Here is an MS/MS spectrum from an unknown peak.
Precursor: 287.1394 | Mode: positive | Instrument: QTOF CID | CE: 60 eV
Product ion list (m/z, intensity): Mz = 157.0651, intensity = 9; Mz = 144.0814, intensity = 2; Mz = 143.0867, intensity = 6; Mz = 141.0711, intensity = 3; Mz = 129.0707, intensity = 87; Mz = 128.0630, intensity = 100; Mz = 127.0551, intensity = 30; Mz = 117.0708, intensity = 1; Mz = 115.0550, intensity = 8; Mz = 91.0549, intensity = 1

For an [M+H]+ ion, the uncharged species has mass 287.1394 - 1.0073 = 286.1321 Da.
formula_candidates=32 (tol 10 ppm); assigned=C16H18N2O3; error=+1.3 ppm; rdbe=9
Sub-formulas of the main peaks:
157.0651 C11H9O+, loss of C5H10N2O2
143.0867 C11H11+, loss of C5H8N2O3
141.0711 C11H9+, loss of C5H10N2O3
129.0707 C10H9+, loss of C6H10N2O3
128.0630 C10H8+, loss of C6H11N2O3
127.0551 C10H7+, loss of C6H12N2O3
115.0550 C9H7+, loss of C7H12N2O3
Verdict: O=C1N(CC(=O)NCC)C(=O)CC12CCc1ccccc12 (formula C16H18N2O3).
Caveat: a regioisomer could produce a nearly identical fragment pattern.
